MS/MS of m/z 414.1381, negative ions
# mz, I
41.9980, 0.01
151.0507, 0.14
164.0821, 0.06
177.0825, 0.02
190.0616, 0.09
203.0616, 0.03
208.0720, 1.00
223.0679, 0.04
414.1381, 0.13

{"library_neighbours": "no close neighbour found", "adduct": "[M-H]-", "candidate_formulas": "C20H19F2N5O3 (-0.5 ppm), C25H22ClN3O (+0.6 ppm), C20H27F2NO2S2 (+0.6 ppm), C15H20ClF2N9O (+1.5 ppm), C15H25N7O3S2 (-1.6 ppm); 73 CHNOPSFCl formulas within 5 ppm", "formula": "C20H19F2N5O3", "smiles": "Cn1c(=O)c2cc(C(=O)NC3CCN(c4ccc(F)cc4F)C3)cnc2n(C)c1=O", "instrument": "Orbitrap ID-X", "collision_energy": "30% (normalized)"}
